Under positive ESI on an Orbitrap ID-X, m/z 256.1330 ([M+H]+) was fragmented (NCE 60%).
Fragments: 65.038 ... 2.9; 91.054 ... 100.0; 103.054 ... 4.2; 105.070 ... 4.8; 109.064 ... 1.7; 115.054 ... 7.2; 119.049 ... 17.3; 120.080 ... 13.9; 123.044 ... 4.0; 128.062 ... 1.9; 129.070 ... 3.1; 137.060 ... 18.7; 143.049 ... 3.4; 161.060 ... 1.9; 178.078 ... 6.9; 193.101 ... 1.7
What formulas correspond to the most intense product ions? 137.060 C8H9O2+, 119.049 C8H7O+, 91.054 C7H7+. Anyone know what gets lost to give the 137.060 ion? C8H9N. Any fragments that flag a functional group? 91.054 = benzyl/tropylium. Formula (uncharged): C16H17NO2. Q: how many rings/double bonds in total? 9. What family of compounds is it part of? Organoheterocyclic compounds / Benzazepines. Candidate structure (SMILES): Oc1cc2c(cc1O)C(c1ccccc1)CNCC2.
